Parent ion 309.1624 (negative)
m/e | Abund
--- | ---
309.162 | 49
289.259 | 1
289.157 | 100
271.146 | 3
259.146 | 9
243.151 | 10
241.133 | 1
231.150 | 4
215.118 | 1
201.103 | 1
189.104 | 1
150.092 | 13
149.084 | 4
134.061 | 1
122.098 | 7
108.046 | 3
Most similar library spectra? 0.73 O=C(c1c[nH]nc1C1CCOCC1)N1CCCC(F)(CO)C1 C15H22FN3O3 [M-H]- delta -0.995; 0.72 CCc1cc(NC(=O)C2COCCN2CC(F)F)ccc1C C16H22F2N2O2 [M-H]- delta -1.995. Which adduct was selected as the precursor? [M-H]-. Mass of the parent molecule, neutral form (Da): 310.1693. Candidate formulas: C16H23FN2O3 (+1.3 ppm), C11H27ClN6S (-3.1 ppm), C15H28ClFO3 (-4.6 ppm), C9H26N8S2 (-8.1 ppm), C13H27FN2O3S (-9.6 ppm); 26 CHNOPSFCl formulas within 10 ppm. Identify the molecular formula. C16H23FN2O3. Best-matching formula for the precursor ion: C16H22FN2O3-. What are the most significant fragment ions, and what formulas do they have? 289.157 C16H21N2O3-; 243.151 C12H20FN2O2-; 150.092 C9H12NO-. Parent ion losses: FH (hydrogen fluoride) to 289.157. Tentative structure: CC(C)Cc1cc(C(=O)N2CCCC(F)(CO)C2)cc(O)n1. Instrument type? Bruker timsTOF Pro 2. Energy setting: 20/40/60 eV combined. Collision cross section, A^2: 179.7.
